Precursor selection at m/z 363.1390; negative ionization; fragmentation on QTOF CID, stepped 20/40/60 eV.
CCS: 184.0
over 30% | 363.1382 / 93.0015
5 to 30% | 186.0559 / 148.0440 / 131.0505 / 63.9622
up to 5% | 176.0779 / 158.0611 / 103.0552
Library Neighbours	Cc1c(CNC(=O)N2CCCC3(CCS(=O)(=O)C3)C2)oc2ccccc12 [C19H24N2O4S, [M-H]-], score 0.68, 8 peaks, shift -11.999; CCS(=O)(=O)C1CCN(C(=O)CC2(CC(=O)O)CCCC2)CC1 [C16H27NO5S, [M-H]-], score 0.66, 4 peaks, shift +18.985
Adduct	[M-H]-
Candidate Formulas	C26H20O2 (-0.1 ppm), C9H26FN6O4PS (+1.3 ppm), C18H24N2O4S (+1.6 ppm), C16H26F2N2OS2 (+2.2 ppm), C11H18F6N6O (+4.5 ppm); 91 CHNOPSFCl formulas within 10 ppm
Formula	C18H24N2O4S
Fragments	186.0559 C11H8NO2-; 148.0440 C5H10NO2S-; 131.0505 C9H7O-; 93.0015 C2H5O2S-; 63.9622 O2S-
Smiles	C1(S(=O)(=O)CC)CCN(C(=O)NCc2oc3ccccc3c2C)CC1
